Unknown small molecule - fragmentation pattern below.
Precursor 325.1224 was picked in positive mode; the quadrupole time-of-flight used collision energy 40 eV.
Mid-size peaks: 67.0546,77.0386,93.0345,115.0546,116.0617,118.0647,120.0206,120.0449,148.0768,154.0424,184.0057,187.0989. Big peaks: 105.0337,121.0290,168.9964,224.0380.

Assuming [M+H]+, what neutral mass results? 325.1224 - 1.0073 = 324.1151 Da.
Of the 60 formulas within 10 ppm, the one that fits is C15H20N2O4S (+2.3 ppm, RDBE 7).
Proposed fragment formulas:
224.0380 C10H10NO3S+, loss of C5H11NO
184.0057 C7H6NO3S+, loss of C8H15NO
168.9964 C7H5O3S+, loss of C8H16N2O
154.0424 C11H6O+, loss of C4H15N2O3S
148.0768 C9H10NO+, loss of C6H11NO3S
118.0647 C8H8N+, loss of C7H13NO4S
105.0337 C7H5O+, loss of C8H16N2O3S; benzoyl
93.0345 C6H5O+, loss of C9H16N2O3S
77.0386 C6H5+, loss of C9H16N2O4S; phenyl
Interpreted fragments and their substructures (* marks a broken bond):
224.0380 *C(=O)c1cccc(S(=O)(=O)NCC=C)c1
168.9964 *C(=O)c1cccc(S(*)(=O)=O)c1
105.0337 *C(=O)c1cccc(*)c1
77.0386 *c1cccc(*)c1
Hence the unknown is C=CCNS(=O)(=O)c1cccc(C(=O)NC2CCCOC2)c1, corresponding to C15H20N2O4S.
